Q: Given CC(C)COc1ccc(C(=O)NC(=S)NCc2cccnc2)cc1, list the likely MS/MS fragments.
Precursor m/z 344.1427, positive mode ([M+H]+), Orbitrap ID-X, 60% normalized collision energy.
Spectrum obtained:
strong (>30%): 93.0570 151.0323
medium (5-30%): 109.0757 121.0281
weak (<5%): 95.0488 138.0548
